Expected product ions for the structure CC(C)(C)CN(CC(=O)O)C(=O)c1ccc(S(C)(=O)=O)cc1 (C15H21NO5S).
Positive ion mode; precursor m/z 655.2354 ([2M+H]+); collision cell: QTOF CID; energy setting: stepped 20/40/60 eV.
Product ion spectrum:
Product m/z:
328.1220; 310.1098; 258.0426; 183.0118; 121.0293; 100.1124
rel. int.:
100; 3; 2; 67; 4; 27
annotation:
C15H22NO5S+; C15H20NO4S+; C10H12NO5S+; C8H7O3S+; -; C6H14N+
Ion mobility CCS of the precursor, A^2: 244.5
